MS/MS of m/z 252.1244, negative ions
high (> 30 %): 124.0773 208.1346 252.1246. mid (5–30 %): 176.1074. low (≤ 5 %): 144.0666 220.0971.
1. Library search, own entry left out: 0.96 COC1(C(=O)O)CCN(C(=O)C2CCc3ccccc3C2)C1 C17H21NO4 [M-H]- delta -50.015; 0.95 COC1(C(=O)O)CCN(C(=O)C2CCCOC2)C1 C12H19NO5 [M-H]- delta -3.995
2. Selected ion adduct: [M-H]-
3. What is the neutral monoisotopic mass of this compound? 253.1314
4. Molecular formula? C13H19NO4
5. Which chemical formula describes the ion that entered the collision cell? C13H18NO4-
6. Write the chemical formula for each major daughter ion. 208.1346 C12H18NO2-; 176.1074 C11H14NO-; 144.0666 C6H10NO3-; 124.0773 C7H10NO-
7. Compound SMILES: COC1(C(=O)O)CCN(C(=O)C2CC3CC3C2)C1
8. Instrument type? Bruker timsTOF Pro 2
9. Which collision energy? 20 eV
10. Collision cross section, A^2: 164.4
